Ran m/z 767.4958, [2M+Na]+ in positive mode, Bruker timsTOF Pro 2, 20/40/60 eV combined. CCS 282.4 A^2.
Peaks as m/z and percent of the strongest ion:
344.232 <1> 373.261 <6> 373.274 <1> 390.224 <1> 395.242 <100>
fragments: 395.242 C21H32N4NaO2+
formula: C21H32N4O2
rdbe: 8
groups: amide; secondary amine; piperidine; imidazole
smiles: O=C(Cn1cnc2c1CCNC21CCOCC1)N1CCC(C2CCC2)CC1
